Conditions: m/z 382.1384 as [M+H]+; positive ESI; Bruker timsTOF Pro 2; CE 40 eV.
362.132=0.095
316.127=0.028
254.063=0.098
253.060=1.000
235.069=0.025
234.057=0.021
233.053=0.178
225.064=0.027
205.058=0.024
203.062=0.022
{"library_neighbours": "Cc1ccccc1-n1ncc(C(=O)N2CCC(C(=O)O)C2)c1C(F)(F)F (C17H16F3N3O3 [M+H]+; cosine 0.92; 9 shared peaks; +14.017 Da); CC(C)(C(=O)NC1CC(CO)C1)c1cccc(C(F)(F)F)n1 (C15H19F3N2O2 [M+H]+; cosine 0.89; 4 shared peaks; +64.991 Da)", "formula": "C18H18F3N3O3", "precursor_ion": "C18H19F3N3O3+", "fragments": "362.132 C18H18F2N3O3+", "smiles": "Cc1ccccc1-n1ncc(C(=O)N2CCC(C)(C(=O)O)C2)c1C(F)(F)F"}
